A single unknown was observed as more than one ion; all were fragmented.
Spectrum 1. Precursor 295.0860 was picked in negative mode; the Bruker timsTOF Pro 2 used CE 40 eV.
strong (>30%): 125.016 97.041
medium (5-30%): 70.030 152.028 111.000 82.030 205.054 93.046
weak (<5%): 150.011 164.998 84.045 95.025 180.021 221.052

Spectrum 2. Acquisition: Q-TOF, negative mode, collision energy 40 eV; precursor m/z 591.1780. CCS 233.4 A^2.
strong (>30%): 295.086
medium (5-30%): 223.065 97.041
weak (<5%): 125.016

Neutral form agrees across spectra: 296.0933 from 295.0860 as [M-H]-; 296.0926 from 591.1780 as [2M-H]-.
{"formula": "C14H17ClN2O3", "fragments": "from the [M-H]- precursor, 152.028 C8H7ClN-, 125.016 C7H6Cl-, 111.000 C6H4Cl-, 97.041 C4H5N2O-, 70.030 C3H4NO-", "smiles": "O=C(O)CCN1CCN(Cc2ccc(Cl)cc2)C(=O)C1"}
